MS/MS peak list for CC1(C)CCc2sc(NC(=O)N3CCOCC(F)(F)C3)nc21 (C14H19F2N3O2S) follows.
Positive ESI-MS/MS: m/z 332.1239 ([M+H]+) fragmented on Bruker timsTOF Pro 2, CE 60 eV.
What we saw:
74.004 (11)
111.027 (29)
120.026 (46) <C4H4F2NO+>
138.996 (47) <C5H3N2OS+>
152.041 (43) <C7H8N2S+>
179.028 (6) <C8H7N2OS+>
180.035 (46)
195.059 (100) <C9H11N2OS+>
